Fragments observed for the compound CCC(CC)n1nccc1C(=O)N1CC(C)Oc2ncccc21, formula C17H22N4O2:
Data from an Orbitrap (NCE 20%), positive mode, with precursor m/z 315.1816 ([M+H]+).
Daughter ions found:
Dominant (above 30% of base peak)	315.182 [C17H23N4O2+], 165.102 [C9H13N2O+]
Intermediate (5-30%)	245.104 [C12H13N4O2+], 205.134 [C12H17N2O+], 113.035, 111.055, 95.024 [C4H3N2O+]
Minor (below 5%)	183.113, 151.087 [C8H11N2O+], 135.055 [C7H7N2O+]
